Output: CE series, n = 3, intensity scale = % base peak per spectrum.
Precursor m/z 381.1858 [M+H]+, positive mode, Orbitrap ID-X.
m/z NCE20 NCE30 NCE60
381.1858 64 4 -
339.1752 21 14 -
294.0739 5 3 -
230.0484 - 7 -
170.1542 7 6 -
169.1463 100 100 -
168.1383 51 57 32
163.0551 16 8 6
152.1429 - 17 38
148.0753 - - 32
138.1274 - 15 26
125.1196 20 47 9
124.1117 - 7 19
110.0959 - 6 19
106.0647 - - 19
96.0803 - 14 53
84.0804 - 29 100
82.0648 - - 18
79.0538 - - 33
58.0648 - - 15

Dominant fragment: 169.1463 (C10H19NO+) at low energy, 84.0804 (C5H10N+) at high energy.
{"fragments": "339.1752 C17H27N2O3S+; 169.1463 C10H19NO+; 168.1383 C10H18NO+; 152.1429 C10H18N+; 148.0753 C9H10NO+; 138.1274 C9H16N+; 125.1196 C8H15N+; 124.1117 C8H14N+", "formula": "C19H28N2O4S", "smiles": "CC(=O)Nc1cc(S(=O)(=O)N2CCCC(CC3CCOC3)C2)ccc1C"}
